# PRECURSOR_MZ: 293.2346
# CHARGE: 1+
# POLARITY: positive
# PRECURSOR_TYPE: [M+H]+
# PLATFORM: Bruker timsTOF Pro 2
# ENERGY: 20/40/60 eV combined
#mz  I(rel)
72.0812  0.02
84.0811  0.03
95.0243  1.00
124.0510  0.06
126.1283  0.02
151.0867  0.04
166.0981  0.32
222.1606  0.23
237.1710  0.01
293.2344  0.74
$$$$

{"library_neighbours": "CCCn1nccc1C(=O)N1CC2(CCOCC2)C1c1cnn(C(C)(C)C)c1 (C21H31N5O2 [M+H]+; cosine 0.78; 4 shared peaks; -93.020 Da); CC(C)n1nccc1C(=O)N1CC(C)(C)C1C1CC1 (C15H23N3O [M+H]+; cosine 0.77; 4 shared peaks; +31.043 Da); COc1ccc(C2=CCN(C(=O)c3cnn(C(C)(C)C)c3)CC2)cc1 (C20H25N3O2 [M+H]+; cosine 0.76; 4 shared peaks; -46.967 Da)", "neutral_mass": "292.2263", "formula": "C16H28N4O", "smiles": "C1CCN(CC(C)CNC(=O)c2cnn(C(C)(C)C)c2)C1"}
